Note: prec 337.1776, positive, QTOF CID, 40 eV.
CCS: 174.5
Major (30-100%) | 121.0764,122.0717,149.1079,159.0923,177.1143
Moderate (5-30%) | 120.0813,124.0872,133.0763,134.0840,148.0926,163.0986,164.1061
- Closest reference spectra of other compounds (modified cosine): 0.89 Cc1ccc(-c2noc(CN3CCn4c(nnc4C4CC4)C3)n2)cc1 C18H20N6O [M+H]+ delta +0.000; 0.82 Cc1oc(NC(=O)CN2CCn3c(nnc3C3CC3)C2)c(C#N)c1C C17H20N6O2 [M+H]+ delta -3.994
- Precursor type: [M+H]+
- What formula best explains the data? C18H20N6O
- Which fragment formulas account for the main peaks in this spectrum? 177.1143 C9H13N4+, 163.0986 C8H11N4+, 134.0840 C8H10N2+, 133.0763 C8H9N2+, 124.0872 C6H10N3+, 122.0717 C6H8N3+, 121.0764 C7H9N2+
- Groups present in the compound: tertiary amine, benzene ring
- Tentative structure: c1ccc(-c2noc(CN3CCn4c(nnc4C4CC4)C3)n2)cc1C
